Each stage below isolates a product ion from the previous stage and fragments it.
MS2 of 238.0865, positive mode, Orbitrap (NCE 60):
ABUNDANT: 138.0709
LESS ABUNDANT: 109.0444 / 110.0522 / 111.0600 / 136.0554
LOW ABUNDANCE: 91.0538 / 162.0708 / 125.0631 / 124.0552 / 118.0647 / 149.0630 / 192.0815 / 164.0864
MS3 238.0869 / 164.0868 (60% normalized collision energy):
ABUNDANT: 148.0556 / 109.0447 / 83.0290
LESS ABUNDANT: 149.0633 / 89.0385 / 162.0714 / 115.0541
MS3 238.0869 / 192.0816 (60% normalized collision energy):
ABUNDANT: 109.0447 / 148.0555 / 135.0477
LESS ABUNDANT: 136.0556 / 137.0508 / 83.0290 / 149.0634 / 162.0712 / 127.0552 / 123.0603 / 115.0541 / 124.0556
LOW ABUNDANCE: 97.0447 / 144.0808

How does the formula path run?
C12H13FNO3+, minus C2H2O3 gives C10H11FN+
C12H13FNO3+, minus CH2O2 gives C11H11FNO+
{"adduct": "[M+H]+", "formula": "C12H12FNO3", "name": "1-(4-fluoro-3-methylphenyl)-5-oxopyrrolidine-3-carboxylic acid", "smiles": "C1(=O)CC(C(=O)O)CN1c1ccc(F)c(C)c1"}
